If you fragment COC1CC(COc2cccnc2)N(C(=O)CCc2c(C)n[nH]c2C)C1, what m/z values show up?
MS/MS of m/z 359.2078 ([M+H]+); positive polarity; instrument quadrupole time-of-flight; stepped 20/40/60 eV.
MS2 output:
ABUNDANT (over 30%)	264.1715 109.0765 156.1025
LESS ABUNDANT (5 to 30%)	82.0661 359.2082
LOW ABUNDANCE (up to 5%)	114.0922
Collision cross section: 178.6
